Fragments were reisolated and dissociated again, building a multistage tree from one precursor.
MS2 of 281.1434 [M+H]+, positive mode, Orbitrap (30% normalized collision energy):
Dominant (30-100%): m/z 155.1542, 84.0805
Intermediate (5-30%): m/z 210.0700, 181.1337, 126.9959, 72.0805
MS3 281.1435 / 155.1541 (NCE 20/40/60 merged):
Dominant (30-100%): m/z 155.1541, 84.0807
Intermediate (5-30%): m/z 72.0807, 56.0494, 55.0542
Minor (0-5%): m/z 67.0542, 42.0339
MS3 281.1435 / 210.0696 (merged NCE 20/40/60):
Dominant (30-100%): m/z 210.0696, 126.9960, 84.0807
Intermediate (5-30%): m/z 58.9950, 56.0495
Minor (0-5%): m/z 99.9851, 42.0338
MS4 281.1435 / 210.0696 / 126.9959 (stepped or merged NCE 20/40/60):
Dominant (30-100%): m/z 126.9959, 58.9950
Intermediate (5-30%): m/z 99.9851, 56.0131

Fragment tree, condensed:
C13H21N4OS+, minus C4H2N2OS gives C9H19N2+
C13H21N4OS+, minus C4H9N gives C9H12N3OS+, minus C5H9N gives C4H3N2OS+
- State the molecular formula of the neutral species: C13H20N4OS
- Structure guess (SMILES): n1ccsc1NC(=O)N1CCCC1CN1CCCC1
